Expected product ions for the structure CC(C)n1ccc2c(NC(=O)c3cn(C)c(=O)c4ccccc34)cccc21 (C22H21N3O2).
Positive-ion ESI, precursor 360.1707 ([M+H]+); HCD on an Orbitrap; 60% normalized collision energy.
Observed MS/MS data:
89.0386, 73 / 131.0492, 160 / 131.0604, 28 / 158.0601, 163 / 160.0758, 302 / 186.0551, 999.
